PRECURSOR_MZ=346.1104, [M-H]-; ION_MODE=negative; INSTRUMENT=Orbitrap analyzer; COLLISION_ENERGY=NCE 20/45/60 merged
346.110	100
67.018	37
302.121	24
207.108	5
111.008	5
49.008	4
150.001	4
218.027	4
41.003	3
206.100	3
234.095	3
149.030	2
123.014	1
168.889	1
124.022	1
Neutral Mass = 347.1191
Formula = C18H21NO4S
Precursor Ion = C18H20NO4S-
Rdbe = 9
Smiles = C(=O)(Nc1sc2c(c1C(=O)O)CCC(C(C)(C)C)C2)c1ccco1
Name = CaCCinh-A01
